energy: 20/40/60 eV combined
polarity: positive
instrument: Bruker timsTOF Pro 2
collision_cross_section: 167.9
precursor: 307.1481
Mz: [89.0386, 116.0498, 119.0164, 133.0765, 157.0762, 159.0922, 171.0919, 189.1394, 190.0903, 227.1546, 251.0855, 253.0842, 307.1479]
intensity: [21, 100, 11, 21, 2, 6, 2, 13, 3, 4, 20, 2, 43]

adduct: [M+H]+
formula: C16H22N2O2S
fragments: 251.0855 C12H15N2O2S+, 189.1394 C12H17N2+, 133.0765 C8H9N2+, 116.0498 C8H6N+, 89.0386 C7H5+
smiles: CC(C)CN(Cc1ccccc1C#N)C1CCS(=O)(=O)C1
